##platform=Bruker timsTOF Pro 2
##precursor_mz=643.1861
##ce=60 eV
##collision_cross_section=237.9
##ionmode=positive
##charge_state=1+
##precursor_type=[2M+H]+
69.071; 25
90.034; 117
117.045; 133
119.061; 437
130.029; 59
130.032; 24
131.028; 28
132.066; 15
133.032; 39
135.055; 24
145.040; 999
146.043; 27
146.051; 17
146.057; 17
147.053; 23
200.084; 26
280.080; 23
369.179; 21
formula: C13H15N5O3S
fragments: 133.032 C5H9O2S+, 90.034 C6H4N+
smiles: CC1(NC(=O)c2cccc(-n3cnnn3)c2)CCS(=O)(=O)C1
name: N-(3-methyl-1,1-dioxo-1lambda6-thiolan-3-yl)-3-(1H-1,2,3,4-tetrazol-1-yl)benzamide
